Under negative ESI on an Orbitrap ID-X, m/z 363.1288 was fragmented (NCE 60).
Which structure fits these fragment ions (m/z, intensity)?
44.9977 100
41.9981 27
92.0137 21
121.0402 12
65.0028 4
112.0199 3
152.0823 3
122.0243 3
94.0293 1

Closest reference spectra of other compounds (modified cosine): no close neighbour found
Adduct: [M+HCOO]-
Which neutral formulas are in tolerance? C13H17F3N4O2 (+0.7 ppm), C13H25F3OS2 (+2.2 ppm), C17H25Cl2F (-3.6 ppm); 23 CHNOPSFCl formulas within 5 ppm
Proposed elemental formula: C13H17F3N4O2
Elemental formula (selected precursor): C14H18F3N4O4-
MS2 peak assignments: 121.0402 C6H5N2O-, 92.0137 C5H2NO-, 41.9981 CNO-
Which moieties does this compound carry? amide; pyrrolidine; pyrazole; trifluoromethyl
Please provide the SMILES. CC(C(=O)N1CC(C(N)=O)C(C(F)(F)F)C1)c1cnn(C)c1
